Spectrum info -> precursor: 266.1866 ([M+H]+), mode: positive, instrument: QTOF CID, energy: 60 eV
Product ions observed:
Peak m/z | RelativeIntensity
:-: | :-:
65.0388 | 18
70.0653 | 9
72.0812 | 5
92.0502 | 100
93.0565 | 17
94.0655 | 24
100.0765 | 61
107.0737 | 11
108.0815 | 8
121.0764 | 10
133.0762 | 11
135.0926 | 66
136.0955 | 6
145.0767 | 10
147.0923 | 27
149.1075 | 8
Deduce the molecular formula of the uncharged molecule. C14H23N3O2. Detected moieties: alcohol, tertiary amine, aniline nitrogen, pyridine, morpholine. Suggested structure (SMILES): Cc1cccc(N(C)CC(O)CN2CCOCC2)n1.
